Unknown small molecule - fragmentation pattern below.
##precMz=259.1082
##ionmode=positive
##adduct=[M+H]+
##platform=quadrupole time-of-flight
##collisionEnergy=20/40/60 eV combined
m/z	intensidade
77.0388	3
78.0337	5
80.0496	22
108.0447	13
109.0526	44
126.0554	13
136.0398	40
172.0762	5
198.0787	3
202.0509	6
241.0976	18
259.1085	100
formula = C14H14N2O3
smiles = Cc1ccc(O)c(NC(=O)c2ccn(C)c(=O)c2)c1
